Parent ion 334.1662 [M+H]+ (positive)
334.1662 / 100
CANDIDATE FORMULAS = C19H19N5O (-0.1 ppm), C10H25ClFN5O4 (+3.0 ppm), C16H20FN5O2 (-3.5 ppm); 18 CHNOPSFCl formulas within 5 ppm
FORMULA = C19H19N5O
GROUPS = amide; benzene ring; pyrazole; pyrimidine
SMILES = Cc1cc(C(=O)Nc2cc(C)nn2-c2ccccc2)nc(C2CC2)n1
INSTRUMENT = Orbitrap ID-X
COLLISION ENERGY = 15% (normalized)
